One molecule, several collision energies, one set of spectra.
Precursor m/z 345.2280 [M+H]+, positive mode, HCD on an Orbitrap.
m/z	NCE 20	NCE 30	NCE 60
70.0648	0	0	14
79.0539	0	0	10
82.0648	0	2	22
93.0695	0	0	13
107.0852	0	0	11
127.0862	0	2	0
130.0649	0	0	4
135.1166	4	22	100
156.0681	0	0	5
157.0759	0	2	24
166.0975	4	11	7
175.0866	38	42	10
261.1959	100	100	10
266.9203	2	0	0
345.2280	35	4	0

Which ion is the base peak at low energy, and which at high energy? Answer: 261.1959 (C16H25N2O+) and 135.1166 (C10H15+), respectively.
Fragments: 261.1959 C16H25N2O+; 166.0975 C8H12N3O+; 135.1166 C10H15+; 107.0852 C8H11+; 93.0695 C7H9+; 82.0648 C5H8N+; 70.0648 C4H8N+
Formula: C19H28N4O2
Smiles: Cc1nc(C2CCCN2CC(=O)NC2C3CC4CC(C3)CC2C4)no1
